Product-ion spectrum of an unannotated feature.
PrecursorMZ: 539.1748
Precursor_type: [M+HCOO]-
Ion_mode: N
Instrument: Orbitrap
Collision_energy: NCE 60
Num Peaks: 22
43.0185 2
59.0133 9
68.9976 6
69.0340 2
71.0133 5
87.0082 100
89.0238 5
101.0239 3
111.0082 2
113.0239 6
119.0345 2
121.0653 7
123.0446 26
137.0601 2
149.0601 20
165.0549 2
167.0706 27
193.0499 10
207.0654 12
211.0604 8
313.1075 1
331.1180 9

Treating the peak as [M+HCOO]- leaves a neutral of 539.1748 - 44.9982 = 494.1766 Da.
176 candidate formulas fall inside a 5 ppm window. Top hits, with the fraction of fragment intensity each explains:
C22H29F3O9 +0.5 ppm, 100%
C28H30O6S +0.6 ppm, 100%
C24H30O11 -4.5 ppm, 100%
Tie-break: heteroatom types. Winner C24H30O11 (-4.5 ppm, RDBE 10); runner-up C22H29F3O9 needs more element kinds.
Product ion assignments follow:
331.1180 C18H19O6-, loss of C7H12O7
211.0604 C10H11O5-, loss of C15H20O8
207.0654 C11H11O4-, loss of C14H20O9
193.0499 C10H9O4-, loss of C15H22O9
167.0706 C9H11O3-, loss of C16H20O10
149.0601 C9H9O2-, loss of C16H22O11
123.0446 C7H7O2-, loss of C18H24O11
87.0082 C3H3O3-, loss of C22H28O10
59.0133 C2H3O2-, loss of C23H28O11; acetate or sugar cross-ring ion
Verdict: Syringopicroside, formula C24H30O11, SMILES CC1C(=O)CC2C(C(=O)OCCc3ccc(O)cc3)=COC(OC3OC(CO)C(O)C(O)C3O)C12.
Chemical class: Prenol lipids
Family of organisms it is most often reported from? Oleaceae
